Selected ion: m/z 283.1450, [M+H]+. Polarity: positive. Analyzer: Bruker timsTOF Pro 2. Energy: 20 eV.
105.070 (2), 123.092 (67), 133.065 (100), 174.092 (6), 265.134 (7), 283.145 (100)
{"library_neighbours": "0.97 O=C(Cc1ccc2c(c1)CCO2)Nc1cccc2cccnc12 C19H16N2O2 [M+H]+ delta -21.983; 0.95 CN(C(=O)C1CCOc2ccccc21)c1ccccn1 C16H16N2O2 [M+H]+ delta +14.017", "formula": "C17H18N2O2", "rdbe": "10", "smiles": "Cc1cccc(N(C)C(=O)C2CCOc3ccccc32)n1"}
